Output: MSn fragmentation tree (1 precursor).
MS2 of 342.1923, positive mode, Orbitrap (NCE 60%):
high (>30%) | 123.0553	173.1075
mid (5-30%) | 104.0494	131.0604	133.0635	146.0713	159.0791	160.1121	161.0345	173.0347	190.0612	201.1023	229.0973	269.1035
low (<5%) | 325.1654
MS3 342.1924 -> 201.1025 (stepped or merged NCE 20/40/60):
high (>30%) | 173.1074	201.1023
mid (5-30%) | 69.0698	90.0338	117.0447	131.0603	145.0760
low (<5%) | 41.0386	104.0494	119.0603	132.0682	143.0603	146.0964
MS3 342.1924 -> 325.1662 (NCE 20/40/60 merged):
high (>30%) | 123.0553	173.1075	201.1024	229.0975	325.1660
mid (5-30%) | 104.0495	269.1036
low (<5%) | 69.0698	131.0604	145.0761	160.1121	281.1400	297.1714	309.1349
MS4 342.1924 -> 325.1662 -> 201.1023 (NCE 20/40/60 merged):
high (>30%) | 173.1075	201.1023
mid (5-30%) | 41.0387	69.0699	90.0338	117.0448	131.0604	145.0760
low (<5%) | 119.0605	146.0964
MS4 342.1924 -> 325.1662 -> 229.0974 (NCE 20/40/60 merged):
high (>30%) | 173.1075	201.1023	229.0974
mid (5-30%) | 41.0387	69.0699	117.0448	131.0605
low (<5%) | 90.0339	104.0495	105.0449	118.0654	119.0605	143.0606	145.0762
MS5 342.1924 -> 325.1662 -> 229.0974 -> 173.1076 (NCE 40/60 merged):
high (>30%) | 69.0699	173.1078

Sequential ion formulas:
C18H24N5O2+ -(C6H11N3O)-> C12H13N2O+
C18H24N5O2+ -(H3N)-> C18H21N4O2+ -(C6H8N2O)-> C12H13N2O+
C18H24N5O2+ -(H3N)-> C18H21N4O2+ -(C5H8N2)-> C13H13N2O2+ -(C2O2)-> C11H13N2+
Ion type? [M+H]+. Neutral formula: C18H23N5O2. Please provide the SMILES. Cc1cc(C(=O)Nc2ccc(C(N)=O)c(N3CCCCC3)c2)n(C)n1.
